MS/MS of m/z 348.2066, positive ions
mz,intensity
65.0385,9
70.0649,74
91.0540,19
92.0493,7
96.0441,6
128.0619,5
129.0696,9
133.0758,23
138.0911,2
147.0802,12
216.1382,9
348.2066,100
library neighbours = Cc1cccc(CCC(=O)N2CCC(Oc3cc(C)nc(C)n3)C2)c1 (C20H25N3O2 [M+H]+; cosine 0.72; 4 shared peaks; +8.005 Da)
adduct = [M+H]+
candidate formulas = C14H29N5O3S (+0.6 ppm), C22H25N3O (-1.3 ppm), C19H26FN3O2 (-4.6 ppm); 12 CHNOPSFCl formulas within 5 ppm
formula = C22H25N3O
diagnostic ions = 91.0540 = benzyl/tropylium, 70.0649 = pyrrolinium (proline/pyrrolidine immonium)
groups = amide, benzene ring, pyrrolidine, imidazole
smiles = Cc1nc2ccccc2n1C1CCN(C(=O)CCCc2ccccc2)C1
instrument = Orbitrap ID-X, MSn scans merged into one pseudo-MS2
collision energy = NCE 20/40/45/60 merged
